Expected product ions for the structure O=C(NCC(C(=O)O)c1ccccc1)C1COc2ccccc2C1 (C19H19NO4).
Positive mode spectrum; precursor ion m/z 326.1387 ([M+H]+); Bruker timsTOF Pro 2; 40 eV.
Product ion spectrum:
77.0391   0.04 | 79.0545   0.03
103.0546   0.39 | 105.0704   0.54
120.0814   0.58 | 131.0498   0.03
133.0653   1.00 | 148.0764   0.11
161.0602   0.05
CCS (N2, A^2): 170.4
